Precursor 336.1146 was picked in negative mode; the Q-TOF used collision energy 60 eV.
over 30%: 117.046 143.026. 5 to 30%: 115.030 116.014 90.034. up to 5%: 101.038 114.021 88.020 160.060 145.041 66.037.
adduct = [M-H]-
formula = C19H16FN3O2
groups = amide, nitrile, benzene ring, pyrrolidine, aryl fluoride
smiles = N#Cc1ccc(NC(=O)C(=O)N2CCC(c3cccc(F)c3)C2)cc1
